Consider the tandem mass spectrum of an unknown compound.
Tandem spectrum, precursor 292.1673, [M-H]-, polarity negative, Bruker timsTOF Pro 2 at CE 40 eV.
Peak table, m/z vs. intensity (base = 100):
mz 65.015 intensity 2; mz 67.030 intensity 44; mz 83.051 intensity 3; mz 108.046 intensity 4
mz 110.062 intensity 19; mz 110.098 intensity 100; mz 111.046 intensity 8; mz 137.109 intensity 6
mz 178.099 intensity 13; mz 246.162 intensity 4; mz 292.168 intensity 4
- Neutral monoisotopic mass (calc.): 293.1739
- Give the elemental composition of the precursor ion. C15H22N3O3-
- MS2 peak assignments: 246.162 C14H20N3O-, 178.099 C9H12N3O-, 137.109 C8H13N2-, 111.046 C6H7O2-, 110.062 C6H8NO-, 108.046 C6H6NO-, 83.051 C5H7O-, 67.030 C3H3N2-
- Deduce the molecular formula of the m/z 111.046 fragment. C6H7O2-
- Which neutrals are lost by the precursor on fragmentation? CH2O2 (formic acid (or H2O + CO)) to 246.162
- From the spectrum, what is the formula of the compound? C15H23N3O3
- Determine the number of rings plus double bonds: 6
- Please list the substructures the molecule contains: carboxylic acid; amide; pyrazole
- Inferred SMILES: C(C)C(CC)n1nccc1C(=O)NC1(C(=O)O)CCCC1
- State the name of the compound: 1-[1-(pentan-3-yl)-1H-pyrazole-5-amido]cyclopentane-1-carboxylic acid
